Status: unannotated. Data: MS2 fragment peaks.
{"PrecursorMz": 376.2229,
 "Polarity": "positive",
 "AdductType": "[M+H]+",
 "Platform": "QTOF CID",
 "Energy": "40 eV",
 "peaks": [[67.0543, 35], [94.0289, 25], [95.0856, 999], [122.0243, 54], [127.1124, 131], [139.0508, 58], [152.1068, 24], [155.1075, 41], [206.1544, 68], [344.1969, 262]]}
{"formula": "C20H29N3O4", "smiles": "COCCC1(C(=O)N2CCC(Oc3ccnc(C(N)=O)c3)CC2)CCCC1"}
